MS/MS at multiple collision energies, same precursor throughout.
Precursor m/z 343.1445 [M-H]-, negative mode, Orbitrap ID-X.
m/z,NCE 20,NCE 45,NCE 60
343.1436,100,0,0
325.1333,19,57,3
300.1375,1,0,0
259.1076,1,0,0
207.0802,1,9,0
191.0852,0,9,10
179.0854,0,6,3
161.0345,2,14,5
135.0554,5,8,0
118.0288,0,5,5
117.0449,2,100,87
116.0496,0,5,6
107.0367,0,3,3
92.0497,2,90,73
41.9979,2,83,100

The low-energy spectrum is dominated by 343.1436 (C22H19N2O2-), the high-energy spectrum by 41.9979 (CNO-).
1. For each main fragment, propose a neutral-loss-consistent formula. 325.1333 C22H17N2O-; 191.0852 C15H11-; 161.0345 C8H5N2O2-; 117.0449 C7H5N2-; 92.0497 C6H6N-; 41.9979 CNO-
2. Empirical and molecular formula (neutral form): C22H20N2O2
3. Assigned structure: NC(=O)c1ccccc1NC(=O)c1ccccc1CCc1ccccc1
